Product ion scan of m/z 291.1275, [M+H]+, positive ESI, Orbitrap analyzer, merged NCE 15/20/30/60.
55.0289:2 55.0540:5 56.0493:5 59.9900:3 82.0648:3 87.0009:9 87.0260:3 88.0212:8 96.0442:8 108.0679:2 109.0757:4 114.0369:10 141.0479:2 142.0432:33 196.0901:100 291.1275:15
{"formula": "C14H18N4OS", "precursor_ion": "C14H19N4OS+", "fragments": "196.0901 C9H14N3S+; 142.0432 C5H8N3S+; 96.0442 C5H6NO+; 87.0009 C2H3N2S+; 56.0493 C3H6N+", "smiles": "C1CN(c2nc(CC)ns2)CCC1Oc1ccccn1"}
